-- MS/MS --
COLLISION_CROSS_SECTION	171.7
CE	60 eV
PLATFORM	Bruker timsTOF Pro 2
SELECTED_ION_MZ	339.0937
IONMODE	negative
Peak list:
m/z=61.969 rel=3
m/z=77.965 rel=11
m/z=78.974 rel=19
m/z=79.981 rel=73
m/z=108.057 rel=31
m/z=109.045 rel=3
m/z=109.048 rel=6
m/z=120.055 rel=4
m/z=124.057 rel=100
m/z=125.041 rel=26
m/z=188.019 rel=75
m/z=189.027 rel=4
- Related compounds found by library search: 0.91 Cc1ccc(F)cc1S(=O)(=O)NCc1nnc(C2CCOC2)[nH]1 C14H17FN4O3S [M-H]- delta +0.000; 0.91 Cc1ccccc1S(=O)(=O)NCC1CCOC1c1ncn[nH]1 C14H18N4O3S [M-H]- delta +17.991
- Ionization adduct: [M-H]-
- Possible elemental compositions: C14H17FN4O3S (+1.3 ppm), C10H16N10S2 (+2.6 ppm), C20H18FO2P (-5.5 ppm), C16H18ClFN2O3 (+5.8 ppm); 88 CHNOPSFCl formulas within 10 ppm
- What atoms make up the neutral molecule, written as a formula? C14H17FN4O3S
- Identify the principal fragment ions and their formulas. 188.019 C7H7FNO2S-; 108.057 C5H6N3-; 79.981 H2NO2S-; 78.974 HNO2S-; 77.965 NO2S-
- Elucidated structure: Cc1ccc(F)cc1S(=O)(=O)NCC1CCOC1c1ncn[nH]1
